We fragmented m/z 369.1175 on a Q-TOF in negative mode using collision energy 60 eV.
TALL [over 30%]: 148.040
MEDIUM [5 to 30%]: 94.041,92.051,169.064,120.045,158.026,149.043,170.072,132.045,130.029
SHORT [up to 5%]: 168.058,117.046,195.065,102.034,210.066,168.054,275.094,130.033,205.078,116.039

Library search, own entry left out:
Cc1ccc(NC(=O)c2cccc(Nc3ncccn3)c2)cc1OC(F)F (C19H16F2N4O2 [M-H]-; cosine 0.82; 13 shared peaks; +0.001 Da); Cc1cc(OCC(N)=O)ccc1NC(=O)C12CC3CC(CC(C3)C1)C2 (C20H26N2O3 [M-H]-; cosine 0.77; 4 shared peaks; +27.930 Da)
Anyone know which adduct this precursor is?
[M-H]-
Formulas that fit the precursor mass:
C12H16F2N10S (-0.1 ppm), C19H16F2N4O2 (+1.7 ppm), C9H22F3N4O6P (+5.1 ppm), C18H20F2O6 (+5.4 ppm), C14H25ClFN2O4P (+6.3 ppm); 119 CHNOPSFCl formulas within 10 ppm
Which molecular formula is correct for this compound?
C19H16F2N4O2
Peak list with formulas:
158.026 C9H4NO2-, 148.040 C8H6NO2-, 120.045 C7H6NO-, 94.041 C4H4N3-, 92.051 C6H6N-
Which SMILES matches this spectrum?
Cc1cc(NC(=O)c2cccc(Nc3ncccn3)c2)ccc1OC(F)F
